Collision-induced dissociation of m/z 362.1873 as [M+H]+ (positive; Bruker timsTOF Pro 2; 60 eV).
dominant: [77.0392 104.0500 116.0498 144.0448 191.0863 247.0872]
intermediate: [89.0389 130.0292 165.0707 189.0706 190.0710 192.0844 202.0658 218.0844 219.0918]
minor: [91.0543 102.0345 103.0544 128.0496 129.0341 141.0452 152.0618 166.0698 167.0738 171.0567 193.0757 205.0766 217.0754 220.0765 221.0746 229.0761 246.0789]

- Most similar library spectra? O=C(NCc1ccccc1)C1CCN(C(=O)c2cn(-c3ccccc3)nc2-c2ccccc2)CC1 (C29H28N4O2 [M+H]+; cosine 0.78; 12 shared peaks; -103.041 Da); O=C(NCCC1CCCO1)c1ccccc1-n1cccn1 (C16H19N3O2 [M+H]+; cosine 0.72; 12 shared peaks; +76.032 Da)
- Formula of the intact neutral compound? C22H23N3O2
- List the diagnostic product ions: 77.0392 = phenyl
- Groups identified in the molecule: amide; methoxy; benzene ring; piperidine; pyrazole
- Elucidated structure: COC1CCN(C(=O)c2cn(-c3ccccc3)nc2-c2ccccc2)CC1
